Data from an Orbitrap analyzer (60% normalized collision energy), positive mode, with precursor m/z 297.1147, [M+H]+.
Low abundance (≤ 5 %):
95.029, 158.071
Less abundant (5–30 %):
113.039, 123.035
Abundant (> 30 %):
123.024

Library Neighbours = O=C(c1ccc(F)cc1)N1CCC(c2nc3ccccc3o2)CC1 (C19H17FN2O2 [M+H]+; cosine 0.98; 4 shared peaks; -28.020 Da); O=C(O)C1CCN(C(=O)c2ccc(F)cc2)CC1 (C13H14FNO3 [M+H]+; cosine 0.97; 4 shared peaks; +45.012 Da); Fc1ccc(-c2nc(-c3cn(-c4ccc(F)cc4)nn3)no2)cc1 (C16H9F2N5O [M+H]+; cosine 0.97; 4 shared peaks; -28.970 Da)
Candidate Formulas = C16H13FN4O (+0.3 ppm), C8H17FN6O3S (+2.5 ppm), C15H20O4S (-2.7 ppm); 15 CHNOPSFCl formulas within 5 ppm
Formula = C16H13FN4O
Fragments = 123.024 C7H4FO+
Smiles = Cn1cnc(-c2cccc(NC(=O)c3ccc(F)cc3)c2)n1
